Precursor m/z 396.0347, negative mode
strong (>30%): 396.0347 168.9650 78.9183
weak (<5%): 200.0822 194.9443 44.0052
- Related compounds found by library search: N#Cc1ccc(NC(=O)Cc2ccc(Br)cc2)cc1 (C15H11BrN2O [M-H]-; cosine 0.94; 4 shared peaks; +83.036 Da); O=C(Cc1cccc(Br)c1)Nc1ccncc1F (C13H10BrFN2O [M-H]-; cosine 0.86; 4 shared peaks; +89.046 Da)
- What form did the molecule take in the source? [M-H]-
- What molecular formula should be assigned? C19H16BrN3O2
- Informative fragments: 78.9183 = bromide
- Enter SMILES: Cn1nc(-c2ccc(NC(=O)Cc3ccc(Br)cc3)cc2)ccc1=O
- MS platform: Orbitrap ID-X
- Energy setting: NCE 20%
